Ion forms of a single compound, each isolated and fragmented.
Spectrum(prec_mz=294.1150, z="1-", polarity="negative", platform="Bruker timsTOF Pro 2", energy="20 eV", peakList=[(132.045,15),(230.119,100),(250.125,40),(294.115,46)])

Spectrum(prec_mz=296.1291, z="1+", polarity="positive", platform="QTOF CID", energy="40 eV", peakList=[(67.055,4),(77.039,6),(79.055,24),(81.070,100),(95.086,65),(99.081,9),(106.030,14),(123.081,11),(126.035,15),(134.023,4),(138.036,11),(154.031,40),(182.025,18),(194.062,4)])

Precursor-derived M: 295.1223 from 294.1150 as [M-H]-; 295.1218 from 296.1291 as [M+H]+.
- Anyone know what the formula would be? C15H18FNO4
- Fragment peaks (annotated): from the [M+H]+ precursor, 182.025 C8H5FNO3+; 154.031 C7H5FNO2+; 126.035 C6H5FNO+; 95.086 C7H11+; 81.070 C6H9+
- Molecular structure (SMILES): c1(NC(=O)CCC2CCC(C)O2)ccc(C(=O)O)cc1F
